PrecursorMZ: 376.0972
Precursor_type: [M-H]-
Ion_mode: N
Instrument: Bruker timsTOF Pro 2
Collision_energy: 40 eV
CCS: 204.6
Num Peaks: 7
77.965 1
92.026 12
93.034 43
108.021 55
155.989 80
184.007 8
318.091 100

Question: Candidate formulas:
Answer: C17H19N3O5S (-0.2 ppm), C18H20NO6P (+4.4 ppm), C14H26ClF2NO2S2 (-4.5 ppm); 123 CHNOPSFCl formulas within 10 ppm
Question: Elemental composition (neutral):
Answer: C17H19N3O5S
Question: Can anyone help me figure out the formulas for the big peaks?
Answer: 318.091 C15H16N3O3S-, 184.007 C7H6NO3S-, 93.034 C6H5O-
Question: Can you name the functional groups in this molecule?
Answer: carboxylic acid; sulfonamide; benzene ring; pyrazole
Question: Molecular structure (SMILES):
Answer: Cn1nccc1C1=CCN(S(=O)(=O)c2ccc(OCC(=O)O)cc2)CC1
Question: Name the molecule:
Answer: 2-(4-{[4-(1-methyl-1H-pyrazol-5-yl)-1,2,3,6-tetrahydropyridin-1-yl]sulfonyl}phenoxy)acetic acid
